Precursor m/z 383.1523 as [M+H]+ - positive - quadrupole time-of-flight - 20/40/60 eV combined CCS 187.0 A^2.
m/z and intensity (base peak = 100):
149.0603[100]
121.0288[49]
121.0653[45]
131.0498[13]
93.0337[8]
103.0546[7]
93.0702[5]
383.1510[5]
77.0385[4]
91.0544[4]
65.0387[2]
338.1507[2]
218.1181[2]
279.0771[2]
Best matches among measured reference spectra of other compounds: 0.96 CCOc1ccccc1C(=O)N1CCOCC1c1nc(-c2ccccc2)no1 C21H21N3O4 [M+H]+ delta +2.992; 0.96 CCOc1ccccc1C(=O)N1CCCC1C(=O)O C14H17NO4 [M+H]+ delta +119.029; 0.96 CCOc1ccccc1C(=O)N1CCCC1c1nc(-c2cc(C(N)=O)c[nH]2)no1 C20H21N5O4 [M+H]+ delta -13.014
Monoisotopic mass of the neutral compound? 382.1441
Candidate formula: C20H19FN4O3
Annotate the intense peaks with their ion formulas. 121.0653 C8H9O+; 121.0288 C7H5O2+; 103.0546 C8H7+; 93.0702 C7H9+; 93.0337 C6H5O+; 91.0544 C7H7+; 77.0385 C6H5+
Determine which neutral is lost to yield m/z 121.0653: C12H11FN4O2
Do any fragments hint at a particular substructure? 77.0385 = phenyl
Resolved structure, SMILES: CCOc1ccccc1C(=O)N1CCCC1c1nc(-c2ccc(F)cn2)no1
